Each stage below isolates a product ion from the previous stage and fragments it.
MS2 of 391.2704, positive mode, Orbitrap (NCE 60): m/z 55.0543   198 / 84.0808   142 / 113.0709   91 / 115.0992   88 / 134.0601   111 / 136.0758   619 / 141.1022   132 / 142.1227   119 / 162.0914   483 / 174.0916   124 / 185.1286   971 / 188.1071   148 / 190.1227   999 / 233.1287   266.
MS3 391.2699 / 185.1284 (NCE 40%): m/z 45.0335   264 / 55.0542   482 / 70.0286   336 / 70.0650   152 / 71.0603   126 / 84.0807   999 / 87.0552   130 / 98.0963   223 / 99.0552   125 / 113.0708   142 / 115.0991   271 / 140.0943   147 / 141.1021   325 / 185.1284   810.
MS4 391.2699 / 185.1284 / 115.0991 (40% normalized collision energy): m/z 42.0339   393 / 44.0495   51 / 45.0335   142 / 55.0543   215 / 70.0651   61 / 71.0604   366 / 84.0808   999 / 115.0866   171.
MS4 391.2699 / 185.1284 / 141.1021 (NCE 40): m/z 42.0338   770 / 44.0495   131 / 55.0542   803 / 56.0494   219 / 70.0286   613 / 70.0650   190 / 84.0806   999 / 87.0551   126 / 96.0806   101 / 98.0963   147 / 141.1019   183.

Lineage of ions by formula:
C21H35N4O3+, minus C12H18N2O gives C9H17N2O2+, minus C3H4NO gives C6H13NO+
C21H35N4O3+, minus C12H18N2O gives C9H17N2O2+, minus C2H4O gives C7H13N2O+
adduct: [M+H]+
formula: C21H34N4O3
smiles: c1cccc(N2CCC(NC(=O)NCCN3CCOC(C)(C)C3)CC2)c1OC
